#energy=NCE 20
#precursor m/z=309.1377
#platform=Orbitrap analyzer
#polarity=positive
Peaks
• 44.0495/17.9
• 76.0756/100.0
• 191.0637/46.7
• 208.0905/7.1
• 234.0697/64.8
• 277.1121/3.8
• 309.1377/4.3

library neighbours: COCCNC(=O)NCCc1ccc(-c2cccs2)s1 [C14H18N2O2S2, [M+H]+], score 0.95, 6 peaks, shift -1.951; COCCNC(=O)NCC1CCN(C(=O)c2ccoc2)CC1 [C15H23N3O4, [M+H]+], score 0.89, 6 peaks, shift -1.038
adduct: [M+H]+
formula: C14H20N4O2S
neutral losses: CH4O (methanol) to 277.1121
groups: methoxy; urea; thiophene; pyrazole
smiles: COCCNC(=O)NCCc1ccc(-c2cnn(C)c2)s1
